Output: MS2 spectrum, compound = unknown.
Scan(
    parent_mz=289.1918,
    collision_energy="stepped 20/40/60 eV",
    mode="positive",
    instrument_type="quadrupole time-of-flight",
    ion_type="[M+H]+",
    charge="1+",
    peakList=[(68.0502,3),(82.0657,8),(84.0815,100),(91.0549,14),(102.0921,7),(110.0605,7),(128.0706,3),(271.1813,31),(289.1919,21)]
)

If [M+H]+ is correct, the neutral compound is 289.1918 - 1.0073 = 288.1845 Da.
My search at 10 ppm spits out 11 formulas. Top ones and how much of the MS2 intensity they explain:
C10H24N8S +0.2 ppm, 72%
C14H25FN2O3 -1.4 ppm, 92%
C17H24N2O2 +2.6 ppm, 100%
C10H21FN8O +7.9 ppm, 98%
C14H28N2O2S -9.1 ppm, 74%
Parsimony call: C17H24N2O2 (+2.6 ppm, RDBE 7) beats C10H21FN8O, which covers the fragments equally but needs more heteroatom kinds.
Identify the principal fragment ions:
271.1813 C17H23N2O+, loss of water (H2O)
110.0605 C6H8NO+, loss of C11H17NO
102.0921 C5H12NO+, loss of C12H13NO
91.0549 C7H7+, loss of C10H18N2O2; benzyl/tropylium
84.0815 C5H10N+, loss of C12H15NO2
82.0657 C5H8N+, loss of C12H17NO2
Cleavage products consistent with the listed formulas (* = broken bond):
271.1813 *C1(C)CCN(C(=O)NCC2CC(c3ccccc3)C2)C1
102.0921 *N1CCC(C)(O)C1
91.0549 *C(*)c1ccccc1
Identified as 3-hydroxy-3-methyl-N-[(3-phenylcyclobutyl)methyl]pyrrolidine-1-carboxamide (C17H24N2O2); SMILES: CC1(O)CCN(C(=O)NCC2CC(c3ccccc3)C2)C1
